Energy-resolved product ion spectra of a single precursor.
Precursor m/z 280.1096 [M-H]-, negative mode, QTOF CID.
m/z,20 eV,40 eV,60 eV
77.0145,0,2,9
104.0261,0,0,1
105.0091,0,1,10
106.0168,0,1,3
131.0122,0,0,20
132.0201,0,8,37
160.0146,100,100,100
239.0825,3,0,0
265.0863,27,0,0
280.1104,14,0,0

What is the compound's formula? C16H15N3O2
Connectivity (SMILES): Cc1noc2ncc(NC(=O)C(C)c3ccccc3)cc12
Any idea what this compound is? N-{3-methyl-[1,2]oxazolo[5,4-b]pyridin-5-yl}-2-phenylpropanamide
